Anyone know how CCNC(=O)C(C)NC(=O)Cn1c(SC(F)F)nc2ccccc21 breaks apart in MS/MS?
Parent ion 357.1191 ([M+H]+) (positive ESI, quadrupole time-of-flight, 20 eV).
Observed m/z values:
mzs: [157.0979, 191.0280, 213.0296, 241.0247, 264.0607, 273.1353, 284.0667, 292.0564, 312.0621, 357.1195]
intensities: [5, 13, 3, 3, 6, 19, 47, 3, 9, 100]
Ion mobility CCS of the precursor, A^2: 182.6
